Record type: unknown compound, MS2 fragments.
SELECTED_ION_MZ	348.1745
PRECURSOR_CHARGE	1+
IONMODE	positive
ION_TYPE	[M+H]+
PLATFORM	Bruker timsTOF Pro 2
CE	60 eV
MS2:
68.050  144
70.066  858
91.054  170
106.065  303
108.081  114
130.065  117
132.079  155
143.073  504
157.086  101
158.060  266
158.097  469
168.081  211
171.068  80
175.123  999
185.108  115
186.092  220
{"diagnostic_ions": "91.054 = benzyl/tropylium; 70.066 = pyrrolinium (proline/pyrrolidine immonium)", "formula": "C18H25N3O2S", "groups": "amide; tertiary amine; thioether; benzene ring; pyrrolidine", "smiles": "CC(=O)N1CCCC1C(=O)Nc1cccc(CN2CCSCC2)c1"}
